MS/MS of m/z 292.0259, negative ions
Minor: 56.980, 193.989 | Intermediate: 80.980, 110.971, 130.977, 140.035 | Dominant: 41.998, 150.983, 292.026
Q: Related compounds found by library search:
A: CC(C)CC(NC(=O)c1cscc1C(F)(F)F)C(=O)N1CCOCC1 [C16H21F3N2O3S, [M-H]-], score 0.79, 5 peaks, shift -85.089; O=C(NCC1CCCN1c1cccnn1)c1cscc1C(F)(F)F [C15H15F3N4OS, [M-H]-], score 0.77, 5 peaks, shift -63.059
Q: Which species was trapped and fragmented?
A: [M-H]-
Q: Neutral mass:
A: 293.0333
Q: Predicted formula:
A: C11H10F3NO3S
Q: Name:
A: 1-({[4-(trifluoromethyl)thiophen-3-yl]formamido}methyl)cyclopropane-1-carboxylic acid
Q: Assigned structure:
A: O=C(NCC1(C(=O)O)CC1)c1cscc1C(F)(F)F
Q: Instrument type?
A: Orbitrap ID-X
Q: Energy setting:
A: stepped or merged NCE 20/30/60
